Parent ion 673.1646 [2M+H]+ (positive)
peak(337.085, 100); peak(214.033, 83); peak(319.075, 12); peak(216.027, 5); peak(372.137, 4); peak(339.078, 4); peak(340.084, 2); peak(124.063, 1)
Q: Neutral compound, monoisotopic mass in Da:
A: 336.0780
Q: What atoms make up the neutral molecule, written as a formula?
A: C15H16N2O5S
Q: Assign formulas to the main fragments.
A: 337.085 C15H17N2O5S+
Q: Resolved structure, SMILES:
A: Cc1cc(C)c(S(=O)(=O)Nc2ccc(=O)n(C)c2)cc1C(=O)O
Q: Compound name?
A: 2,4-dimethyl-5-[(1-methyl-6-oxo-1,6-dihydropyridin-3-yl)sulfamoyl]benzoic acid
Q: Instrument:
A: Bruker timsTOF Pro 2
Q: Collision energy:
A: 40 eV
Q: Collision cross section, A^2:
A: 242.6
